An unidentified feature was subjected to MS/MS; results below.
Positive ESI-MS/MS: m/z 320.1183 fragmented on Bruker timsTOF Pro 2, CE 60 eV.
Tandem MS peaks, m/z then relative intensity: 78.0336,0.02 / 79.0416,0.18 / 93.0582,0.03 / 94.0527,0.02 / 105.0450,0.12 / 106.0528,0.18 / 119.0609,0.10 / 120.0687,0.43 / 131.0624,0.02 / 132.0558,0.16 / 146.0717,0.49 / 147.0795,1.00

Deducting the [M+H]+ adduct from the precursor gives 320.1183 - 1.0073 = 319.1110 Da.
Q: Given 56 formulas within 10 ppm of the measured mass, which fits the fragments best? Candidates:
C9H12F3N9O -2.1 ppm, 100%
C14H17N5O2S +2.3 ppm, 100%
C19H14FN3O -3.3 ppm, 100%
C11H16ClF2N7 -4.2 ppm, 100%
C14H17N5O2S and C9H12F3N9O tie on the fragments. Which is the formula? C14H17N5O2S (+2.3 ppm, RDBE 9).
MS2 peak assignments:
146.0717 C8H8N3+, loss of C6H10N2O2S
132.0558 C7H6N3+, loss of C7H12N2O2S
119.0609 C7H7N2+, loss of C7H11N3O2S
93.0582 C6H7N+, loss of C8H11N4O2S
79.0416 C5H5N+, loss of C9H13N4O2S
Substructure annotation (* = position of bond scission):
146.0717 *Nc1ccc2[nH]c(C)nc2c1
132.0558 *Nc1ccc2[nH]c(*)nc2c1
119.0609 *c1ccc2[nH]c(*)nc2c1
With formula C14H17N5O2S, the structure that explains the spectrum is Cc1nc2cc(NS(=O)(=O)c3cn(C(C)C)cn3)ccc2[nH]1.
